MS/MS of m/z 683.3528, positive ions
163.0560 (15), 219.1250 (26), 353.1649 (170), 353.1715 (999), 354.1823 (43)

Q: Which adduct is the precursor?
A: [2M+Na]+
Q: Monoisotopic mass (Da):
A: 330.1804
Q: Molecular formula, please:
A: C16H22N6O2
Q: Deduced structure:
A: CCCc1nc(CN2CCC(C(=O)Nc3ncccn3)CC2)no1
Q: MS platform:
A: Bruker timsTOF Pro 2
Q: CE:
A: 20 eV
Q: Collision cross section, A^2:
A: 261.9
